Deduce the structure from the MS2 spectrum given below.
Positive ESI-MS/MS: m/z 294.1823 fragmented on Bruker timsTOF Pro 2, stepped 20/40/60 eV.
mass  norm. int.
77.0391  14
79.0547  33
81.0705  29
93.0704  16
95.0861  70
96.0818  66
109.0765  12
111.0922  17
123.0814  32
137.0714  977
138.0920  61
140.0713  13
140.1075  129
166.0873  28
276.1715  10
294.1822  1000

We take [M+H]+, so the intact neutral weighs 294.1823 - 1.0073 = 293.1750 Da.
A 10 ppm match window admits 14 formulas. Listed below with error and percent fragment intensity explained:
C8H23N9OS +1.4 ppm, 26%
C15H23N3O3 +3.7 ppm, 93%
C9H24N7O2P +7.2 ppm, 29%
C8H20FN9O2 +9.0 ppm, 25%
The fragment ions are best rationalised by C15H23N3O3 (delta +3.7 ppm, RDBE 6).
Interpreting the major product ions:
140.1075 C8H14NO+, loss of C7H10N2O2
138.0920 C8H12NO+, loss of C7H12N2O2
137.0714 C7H9N2O+, loss of C8H15NO2
96.0818 C6H10N+, loss of C9H14N2O3
95.0861 C7H11+, loss of C8H13N3O3
Annotated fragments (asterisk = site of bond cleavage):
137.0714 *C(=O)c1c(C)nn(C)c1C
96.0818 *CC1CCCN(*)C1
Our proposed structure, Cc1nn(C)c(C)c1C(=O)N1CCCC(CCC(=O)O)C1, matches the formula C15H23N3O3.
